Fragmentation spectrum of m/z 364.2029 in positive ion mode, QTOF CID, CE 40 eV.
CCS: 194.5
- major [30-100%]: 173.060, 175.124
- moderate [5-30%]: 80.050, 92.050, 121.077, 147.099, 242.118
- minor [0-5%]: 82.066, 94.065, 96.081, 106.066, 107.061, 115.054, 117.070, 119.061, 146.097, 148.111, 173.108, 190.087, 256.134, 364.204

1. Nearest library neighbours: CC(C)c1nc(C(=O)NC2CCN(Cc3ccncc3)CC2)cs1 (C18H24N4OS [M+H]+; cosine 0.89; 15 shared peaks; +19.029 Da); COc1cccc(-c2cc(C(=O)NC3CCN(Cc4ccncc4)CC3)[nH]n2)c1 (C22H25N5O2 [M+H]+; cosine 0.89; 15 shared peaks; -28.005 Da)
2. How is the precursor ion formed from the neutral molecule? [M+H]+
3. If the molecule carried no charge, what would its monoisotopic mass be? 363.1947
4. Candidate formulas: C17H28F3N3S (+0.1 ppm), C13H27FN7O2P (+2.3 ppm), C22H25N3O2 (+2.6 ppm), C19H29N3O2S (-6.7 ppm), C15H22FN9O (+6.9 ppm); 42 CHNOPSFCl formulas within 10 ppm
5. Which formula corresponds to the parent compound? C22H25N3O2
6. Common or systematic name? 3,7-dimethyl-N-{1-[(pyridin-4-yl)methyl]piperidin-4-yl}-1-benzofuran-2-carboxamide
7. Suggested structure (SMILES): Cc1c(C(=O)NC2CCN(Cc3ccncc3)CC2)oc2c(C)cccc12
